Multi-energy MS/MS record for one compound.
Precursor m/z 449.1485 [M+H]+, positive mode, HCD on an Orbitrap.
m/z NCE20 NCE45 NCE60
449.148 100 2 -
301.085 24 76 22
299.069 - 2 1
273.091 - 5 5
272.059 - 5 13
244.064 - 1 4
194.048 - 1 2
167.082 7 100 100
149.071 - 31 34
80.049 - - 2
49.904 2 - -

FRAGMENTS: 301.085 C15H14ClN4O+, 272.059 C14H11ClN3O+, 149.071 C8H9N2O+
FORMULA: C23H21ClN6O2
SMILES: O=C(c1n[nH]c2c1CCCC2)N1CCc2c(nc3cc(-c4ccccc4Cl)[nH]n3c2=O)C1
